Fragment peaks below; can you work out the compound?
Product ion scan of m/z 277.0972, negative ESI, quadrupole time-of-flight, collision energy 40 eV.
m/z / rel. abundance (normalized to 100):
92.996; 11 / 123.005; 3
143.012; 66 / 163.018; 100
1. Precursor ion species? [M-H]-
2. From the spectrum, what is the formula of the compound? C12H14F4N2O
3. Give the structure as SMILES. CC(CN)N(C)C(=O)c1cc(F)cc(C(F)(F)F)c1
